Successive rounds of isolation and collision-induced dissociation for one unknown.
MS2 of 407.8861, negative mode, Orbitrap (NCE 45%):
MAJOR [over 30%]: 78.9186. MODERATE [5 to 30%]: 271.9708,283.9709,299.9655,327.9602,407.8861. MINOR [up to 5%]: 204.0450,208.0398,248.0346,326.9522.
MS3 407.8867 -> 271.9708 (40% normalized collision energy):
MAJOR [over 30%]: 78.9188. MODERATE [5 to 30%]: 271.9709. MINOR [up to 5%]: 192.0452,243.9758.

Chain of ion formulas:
C15H8Br2NO3- -(C2HBrO2)-> C13H7BrNO-
{"adduct": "[M-H]-", "formula": "C15H9Br2NO3", "name": "LC3-mHTT-IN-AN1", "smiles": "Oc1c(O)cc(C=C2C(=O)Nc3ccc(Br)cc32)cc1Br"}
